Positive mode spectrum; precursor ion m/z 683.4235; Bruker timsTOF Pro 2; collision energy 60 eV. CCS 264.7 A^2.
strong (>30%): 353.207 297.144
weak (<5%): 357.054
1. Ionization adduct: [2M+Na]+
2. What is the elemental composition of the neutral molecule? C17H26N6O
3. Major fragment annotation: 353.207 C17H26N6NaO+, 297.144 C13H18N6NaO+
4. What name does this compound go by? 1-(1-tert-butyl-5-methyl-1H-pyrazole-4-carbonyl)-2-(5-methyl-1H-1,2,4-triazol-3-yl)piperidine
5. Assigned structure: Cc1nc(C2CCCCN2C(=O)c2cnn(C(C)(C)C)c2C)n[nH]1
